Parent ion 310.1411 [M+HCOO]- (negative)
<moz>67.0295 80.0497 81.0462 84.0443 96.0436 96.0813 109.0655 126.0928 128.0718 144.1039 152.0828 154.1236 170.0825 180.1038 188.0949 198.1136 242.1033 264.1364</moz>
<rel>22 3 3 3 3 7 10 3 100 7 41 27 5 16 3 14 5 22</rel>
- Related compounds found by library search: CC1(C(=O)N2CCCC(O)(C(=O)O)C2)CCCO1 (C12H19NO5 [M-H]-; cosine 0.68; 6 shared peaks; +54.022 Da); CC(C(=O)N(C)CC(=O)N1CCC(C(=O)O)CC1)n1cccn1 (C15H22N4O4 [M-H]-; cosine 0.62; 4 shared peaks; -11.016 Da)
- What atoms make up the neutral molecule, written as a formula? C13H19N3O3
- Top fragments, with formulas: 264.1364 C13H18N3O3-, 170.0825 C8H12NO3-, 152.0828 C7H10N3O-, 144.1039 C7H14NO2-, 128.0718 C6H10NO2-, 109.0655 C7H9O-, 96.0813 C6H10N-, 67.0295 C3H3N2-
- Compound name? rac-(1R,2S)-2-[3-(1-methyl-1H-pyrazol-4-yl)propanamido]cyclopentane-1-carboxylic acid
- SMILES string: Cn1cc(CCC(=O)NC2CCCC2C(=O)O)cn1
- Which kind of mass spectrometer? Bruker timsTOF Pro 2
- Energy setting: 40 eV
- CCS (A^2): 172.2
